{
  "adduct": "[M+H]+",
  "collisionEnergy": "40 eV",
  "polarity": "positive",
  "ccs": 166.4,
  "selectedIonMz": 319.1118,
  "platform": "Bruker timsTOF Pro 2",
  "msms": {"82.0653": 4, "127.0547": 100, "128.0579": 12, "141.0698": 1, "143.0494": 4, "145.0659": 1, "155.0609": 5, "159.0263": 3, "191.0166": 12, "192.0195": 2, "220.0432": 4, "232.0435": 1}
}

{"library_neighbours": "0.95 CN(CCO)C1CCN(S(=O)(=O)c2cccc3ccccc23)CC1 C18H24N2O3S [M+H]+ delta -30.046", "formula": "C16H18N2O3S", "fragments": "220.0432 C11H10NO2S+, 191.0166 C10H7O2S+, 127.0547 C10H7+, 82.0653 C5H8N+", "smiles": "NC(=O)C1CCN(S(=O)(=O)c2cccc3ccccc23)CC1", "name": "1-(naphthalene-1-sulfonyl)piperidine-4-carboxamide"}
